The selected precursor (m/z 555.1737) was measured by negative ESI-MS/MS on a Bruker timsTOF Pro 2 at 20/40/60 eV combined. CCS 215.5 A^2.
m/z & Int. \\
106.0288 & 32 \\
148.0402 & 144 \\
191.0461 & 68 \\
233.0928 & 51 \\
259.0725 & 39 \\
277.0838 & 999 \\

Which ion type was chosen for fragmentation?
[2M-H]-
Neutral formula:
C13H14N2O5
Precursor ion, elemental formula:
C26H27N4O10-
Main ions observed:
277.0838 C13H13N2O5-; 259.0725 C13H11N2O4-; 233.0928 C12H13N2O3-; 191.0461 C9H7N2O3-; 148.0402 C8H6NO2-; 106.0288 C6H4NO-
Deduced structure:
O=C(O)CCCNC(=O)c1ccc2c(c1)OCC(=O)N2
